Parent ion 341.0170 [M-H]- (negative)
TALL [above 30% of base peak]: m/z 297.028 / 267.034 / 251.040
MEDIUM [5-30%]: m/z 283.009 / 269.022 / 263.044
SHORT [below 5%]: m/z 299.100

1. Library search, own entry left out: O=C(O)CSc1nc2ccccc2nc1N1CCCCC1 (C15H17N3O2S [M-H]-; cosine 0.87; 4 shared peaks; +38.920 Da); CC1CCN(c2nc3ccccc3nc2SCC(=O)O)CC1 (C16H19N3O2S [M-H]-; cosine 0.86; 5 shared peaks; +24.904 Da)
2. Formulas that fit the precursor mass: C15H10N4O2S2 (-0.7 ppm), C8H13F3O9S (+3.0 ppm), C7H12ClF4N4O3P (-8.5 ppm); 139 CHNOPSFCl formulas within 10 ppm
3. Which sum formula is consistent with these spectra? C15H10N4O2S2
4. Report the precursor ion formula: C15H9N4O2S2-
5. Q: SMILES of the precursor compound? O=C(O)CSc1nc2ccccc2c2nc(-c3ccsc3)nn12
6. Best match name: 2-{[2-(thiophen-3-yl)-[1,2,4]triazolo[1,5-c]quinazolin-5-yl]sulfanyl}acetic acid
7. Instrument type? Bruker timsTOF Pro 2
8. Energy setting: 20 eV
9. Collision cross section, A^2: 247.6
